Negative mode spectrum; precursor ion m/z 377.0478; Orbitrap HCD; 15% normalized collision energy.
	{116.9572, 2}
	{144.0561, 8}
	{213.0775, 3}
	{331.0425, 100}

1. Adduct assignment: [M+HCOO]-
2. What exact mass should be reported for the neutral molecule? 332.0499
3. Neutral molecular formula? C15H13ClN4OS
4. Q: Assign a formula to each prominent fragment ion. 331.0425 C15H12ClN4OS-, 144.0561 C8H6N3-
5. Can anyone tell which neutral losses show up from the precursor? CH2O2 (formic acid from the adduct) to 331.0425
6. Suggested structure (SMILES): O=C(NCCn1ccc(-c2ccncc2)n1)c1ccc(Cl)s1
